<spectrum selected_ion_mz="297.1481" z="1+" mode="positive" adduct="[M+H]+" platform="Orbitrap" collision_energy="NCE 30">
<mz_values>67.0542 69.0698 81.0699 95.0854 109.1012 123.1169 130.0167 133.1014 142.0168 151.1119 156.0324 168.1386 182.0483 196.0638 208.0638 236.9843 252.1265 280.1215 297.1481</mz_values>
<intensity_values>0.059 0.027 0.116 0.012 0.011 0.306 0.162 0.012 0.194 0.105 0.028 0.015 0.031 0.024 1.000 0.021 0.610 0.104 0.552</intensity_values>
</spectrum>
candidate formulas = C17H22F2S (-0.7 ppm), C14H21ClN4O (+1.5 ppm), C12H17FN6O2 (+3.8 ppm), C14H23F3OS (-4.6 ppm); 15 CHNOPSFCl formulas within 5 ppm
formula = C14H21ClN4O
fragments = 252.1265 C13H19ClN3+, 208.0638 C10H11ClN3+, 142.0168 C5H5ClN3+, 130.0167 C4H5ClN3+, 123.1169 C9H15+
smiles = CC(C)(CC1CCCN(c2ncncc2Cl)C1)C(N)=O
